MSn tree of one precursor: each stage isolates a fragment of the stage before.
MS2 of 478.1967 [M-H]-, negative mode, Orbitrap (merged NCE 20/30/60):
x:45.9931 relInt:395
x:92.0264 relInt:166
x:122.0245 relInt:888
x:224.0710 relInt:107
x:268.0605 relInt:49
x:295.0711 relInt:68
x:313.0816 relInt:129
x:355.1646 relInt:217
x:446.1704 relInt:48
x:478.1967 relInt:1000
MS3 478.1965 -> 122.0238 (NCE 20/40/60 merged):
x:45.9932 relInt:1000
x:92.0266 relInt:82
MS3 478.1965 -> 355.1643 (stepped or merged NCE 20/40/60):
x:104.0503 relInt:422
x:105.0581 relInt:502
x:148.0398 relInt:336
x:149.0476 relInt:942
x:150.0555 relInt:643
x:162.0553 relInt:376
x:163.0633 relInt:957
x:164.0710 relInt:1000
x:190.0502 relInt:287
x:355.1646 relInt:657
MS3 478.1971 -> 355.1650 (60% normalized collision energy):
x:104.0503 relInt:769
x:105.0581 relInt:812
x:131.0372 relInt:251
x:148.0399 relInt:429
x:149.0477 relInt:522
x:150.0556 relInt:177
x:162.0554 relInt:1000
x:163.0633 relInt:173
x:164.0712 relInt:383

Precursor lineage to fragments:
C26H28N3O6- -(C20H24N2O4)-> C6H4NO2-
C26H28N3O6- -(C6H5NO2)-> C20H23N2O4-
C26H28N3O6- -(C6H5NO2)-> C20H23N2O4-
Based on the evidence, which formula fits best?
C26H29N3O6
So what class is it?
Organoheterocyclic compounds > Pyridines and derivatives > Hydropyridines
Top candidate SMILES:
COC(=O)C1=C(C)NC(C)=C(C(=O)OCCN(C)Cc2ccccc2)C1c1cccc([N+](=O)[O-])c1
What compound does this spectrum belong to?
Nicardipine
